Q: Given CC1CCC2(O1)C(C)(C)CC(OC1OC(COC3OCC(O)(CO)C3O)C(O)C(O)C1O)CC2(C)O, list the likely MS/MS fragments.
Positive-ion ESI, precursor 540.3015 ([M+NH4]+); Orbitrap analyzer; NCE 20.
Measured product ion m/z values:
Tall, above 30% of base peak: 211.1696 [C13H23O2+]. Medium, 5-30%: 505.2651 [C24H41O11+] / 373.2225 [C19H33O7+] / 229.1802 [C13H25O3+] / 193.1589 [C13H21O+] / 133.0494 [C5H9O4+] / 115.0389 [C5H7O3+]. Short, below 5%: 343.2122 [C18H31O6+] / 295.1029 [C11H19O9+] / 219.1020 [C13H15O3+] / 175.1486 [C13H19+] / 99.0803 [C6H11O+].
